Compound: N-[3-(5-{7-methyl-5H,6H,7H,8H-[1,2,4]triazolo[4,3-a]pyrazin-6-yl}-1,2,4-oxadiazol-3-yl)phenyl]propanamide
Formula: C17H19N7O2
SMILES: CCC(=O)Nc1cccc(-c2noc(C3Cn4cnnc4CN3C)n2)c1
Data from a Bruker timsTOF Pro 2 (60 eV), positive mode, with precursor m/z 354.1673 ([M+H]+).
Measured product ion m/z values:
96.0561, 999 / 137.0829, 963 / 134.0718, 960 / 92.0501, 817 / 109.0763, 592 /
123.0666, 544 / 93.0575, 472 / 148.0764, 449 / 70.0401, 439 / 83.0482, 384 /
82.0656, 345 / 187.0987, 320
